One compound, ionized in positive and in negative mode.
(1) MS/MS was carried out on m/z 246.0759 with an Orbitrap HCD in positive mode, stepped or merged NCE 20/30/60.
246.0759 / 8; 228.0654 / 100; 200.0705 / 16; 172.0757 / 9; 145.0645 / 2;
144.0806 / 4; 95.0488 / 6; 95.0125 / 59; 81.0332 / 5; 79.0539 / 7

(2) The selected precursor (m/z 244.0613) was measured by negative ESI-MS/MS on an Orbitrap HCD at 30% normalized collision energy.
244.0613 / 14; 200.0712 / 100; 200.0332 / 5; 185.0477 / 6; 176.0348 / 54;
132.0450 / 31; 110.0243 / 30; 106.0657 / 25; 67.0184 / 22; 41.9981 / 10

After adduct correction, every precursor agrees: 245.0686 from 246.0759 as [M+H]+; 245.0686 from 244.0613 as [M-H]-.
FORMULA: C13H11NO4
FRAGMENTS: from the [M+H]+ precursor, 228.0654 C13H10NO3+, 200.0705 C12H10NO2+, 172.0757 C11H10NO+, 95.0125 C5H3O2+, 79.0539 C6H7+
SMILES: Cc1ccc(C(=O)O)cc1NC(=O)c1ccco1
